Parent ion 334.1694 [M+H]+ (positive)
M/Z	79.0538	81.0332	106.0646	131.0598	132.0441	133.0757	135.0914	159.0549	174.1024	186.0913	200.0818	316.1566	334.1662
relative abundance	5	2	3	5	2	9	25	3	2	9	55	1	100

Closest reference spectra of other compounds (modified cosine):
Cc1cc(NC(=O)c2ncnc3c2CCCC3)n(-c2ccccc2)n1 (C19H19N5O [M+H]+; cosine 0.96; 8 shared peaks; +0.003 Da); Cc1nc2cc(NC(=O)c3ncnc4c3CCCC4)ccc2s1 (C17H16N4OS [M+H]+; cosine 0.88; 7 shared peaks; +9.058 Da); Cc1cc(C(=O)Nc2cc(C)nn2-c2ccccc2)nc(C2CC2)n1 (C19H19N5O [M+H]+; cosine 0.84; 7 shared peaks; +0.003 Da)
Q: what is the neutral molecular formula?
C16H23N5OS
Propose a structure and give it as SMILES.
Cc1ccc(CNn2cnnc2SCC(=O)NC(C)(C)C)cc1
Which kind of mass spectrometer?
Orbitrap ID-X
Energy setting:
stepped or merged NCE 20/45/60
